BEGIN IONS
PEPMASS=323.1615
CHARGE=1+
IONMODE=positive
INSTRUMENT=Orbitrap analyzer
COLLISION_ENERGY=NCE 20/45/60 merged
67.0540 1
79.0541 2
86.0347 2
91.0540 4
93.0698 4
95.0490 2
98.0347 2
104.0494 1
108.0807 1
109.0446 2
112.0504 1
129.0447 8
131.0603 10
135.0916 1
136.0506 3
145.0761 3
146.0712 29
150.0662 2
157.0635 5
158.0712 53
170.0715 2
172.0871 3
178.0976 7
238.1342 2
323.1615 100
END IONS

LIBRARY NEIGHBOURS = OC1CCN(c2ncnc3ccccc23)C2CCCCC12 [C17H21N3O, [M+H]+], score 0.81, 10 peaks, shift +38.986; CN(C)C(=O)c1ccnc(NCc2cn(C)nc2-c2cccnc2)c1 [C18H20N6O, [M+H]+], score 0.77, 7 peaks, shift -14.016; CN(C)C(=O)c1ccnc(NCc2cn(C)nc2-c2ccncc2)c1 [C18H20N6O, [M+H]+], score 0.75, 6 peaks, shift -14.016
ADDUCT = [M+H]+
FORMULA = C17H18N6O
RDBE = 12
SMILES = O=c1[nH]nc(C2C(C3CC3)CCN2c2ncnc3ccccc23)[nH]1
